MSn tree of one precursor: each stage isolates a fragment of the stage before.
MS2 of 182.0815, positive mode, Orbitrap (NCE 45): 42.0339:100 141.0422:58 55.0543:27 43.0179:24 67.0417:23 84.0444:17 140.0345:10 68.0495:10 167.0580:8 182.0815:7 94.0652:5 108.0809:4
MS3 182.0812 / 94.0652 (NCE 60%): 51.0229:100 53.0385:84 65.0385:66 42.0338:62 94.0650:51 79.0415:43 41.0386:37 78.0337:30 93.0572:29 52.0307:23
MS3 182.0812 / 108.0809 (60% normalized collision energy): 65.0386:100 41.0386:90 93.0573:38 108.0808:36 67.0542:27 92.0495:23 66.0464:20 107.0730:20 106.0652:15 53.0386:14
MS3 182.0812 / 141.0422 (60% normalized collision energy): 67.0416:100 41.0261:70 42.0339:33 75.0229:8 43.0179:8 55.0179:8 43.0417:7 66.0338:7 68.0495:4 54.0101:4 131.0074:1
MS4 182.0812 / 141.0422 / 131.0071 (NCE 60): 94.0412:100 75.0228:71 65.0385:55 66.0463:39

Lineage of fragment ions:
C9H12NO3+, minus C3H4O3 gives C6H8N+
C9H12NO3+, minus C2H2O3 gives C7H10N+
C9H12NO3+, minus C3H5 gives C6H7NO3+
The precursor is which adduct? [M+H]+. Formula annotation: C9H11NO3. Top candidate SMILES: Cc1nc(CC2CC2)oc1C(=O)O.
